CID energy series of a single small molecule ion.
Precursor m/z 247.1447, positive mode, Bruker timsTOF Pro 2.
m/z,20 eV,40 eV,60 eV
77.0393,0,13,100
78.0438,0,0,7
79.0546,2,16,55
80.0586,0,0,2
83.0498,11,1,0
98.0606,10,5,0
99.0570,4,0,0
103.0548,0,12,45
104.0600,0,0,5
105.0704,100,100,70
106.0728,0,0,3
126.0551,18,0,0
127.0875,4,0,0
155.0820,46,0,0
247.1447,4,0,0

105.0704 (C8H9+) rules the low-energy spectrum, and 77.0393 (C6H5+) rules the high-energy one.
1. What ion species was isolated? [M+H]+
2. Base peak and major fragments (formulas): 155.0820 C7H11N2O2+; 126.0551 C6H8NO2+; 105.0704 C8H9+; 103.0548 C8H7+; 98.0606 C5H8NO+; 83.0498 C5H7O+; 79.0546 C6H7+; 77.0393 C6H5+
3. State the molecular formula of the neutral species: C14H18N2O2
4. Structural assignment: Cc1cccc(CN2C(=O)NC(C)C(C)C2=O)c1
